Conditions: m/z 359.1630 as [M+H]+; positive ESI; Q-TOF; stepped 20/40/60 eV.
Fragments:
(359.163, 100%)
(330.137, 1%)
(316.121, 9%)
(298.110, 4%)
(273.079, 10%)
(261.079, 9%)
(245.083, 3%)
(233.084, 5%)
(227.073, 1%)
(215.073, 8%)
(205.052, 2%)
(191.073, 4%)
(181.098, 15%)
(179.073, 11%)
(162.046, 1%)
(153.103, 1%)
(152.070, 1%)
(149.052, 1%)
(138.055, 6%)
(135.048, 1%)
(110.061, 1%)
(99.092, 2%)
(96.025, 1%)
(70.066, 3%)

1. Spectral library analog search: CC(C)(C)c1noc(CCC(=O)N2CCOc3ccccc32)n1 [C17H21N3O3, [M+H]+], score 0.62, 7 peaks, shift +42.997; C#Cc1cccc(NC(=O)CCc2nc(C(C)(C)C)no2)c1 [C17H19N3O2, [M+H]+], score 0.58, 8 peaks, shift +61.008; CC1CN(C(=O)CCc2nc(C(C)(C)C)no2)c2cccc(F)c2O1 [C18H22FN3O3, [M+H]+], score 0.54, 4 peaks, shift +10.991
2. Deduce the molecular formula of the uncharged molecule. C17H19FN6O2
3. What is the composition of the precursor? C17H20FN6O2+
4. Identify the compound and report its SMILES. CN1CC(N2CC(C(=O)Nc3ccn(-c4ncccc4F)n3)CC2=O)C1
5. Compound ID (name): N-[1-(3-fluoropyridin-2-yl)-1H-pyrazol-3-yl]-1-(1-methylazetidin-3-yl)-5-oxopyrrolidine-3-carboxamide
